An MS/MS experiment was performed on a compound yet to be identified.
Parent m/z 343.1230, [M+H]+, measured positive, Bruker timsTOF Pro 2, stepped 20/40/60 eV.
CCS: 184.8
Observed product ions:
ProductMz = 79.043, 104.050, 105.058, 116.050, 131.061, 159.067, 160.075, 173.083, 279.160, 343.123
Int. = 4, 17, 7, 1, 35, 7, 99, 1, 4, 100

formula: C17H18N4O2S
smiles: c1cccc(C(C)CS(=O)(=O)Nc2cc(-c3cccnc3)n[nH]2)c1
